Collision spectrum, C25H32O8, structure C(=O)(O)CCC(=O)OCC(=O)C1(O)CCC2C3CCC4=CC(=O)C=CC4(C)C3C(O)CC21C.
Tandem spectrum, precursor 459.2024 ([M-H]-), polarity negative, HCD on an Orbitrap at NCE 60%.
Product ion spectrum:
121.066 = 18.4, 125.061 = 84.9, 159.045 = 16.2, 172.053 = 43.7, 173.060 = 9.3
187.076 = 43.3, 280.109 = 100.0, 295.133 = 74.8
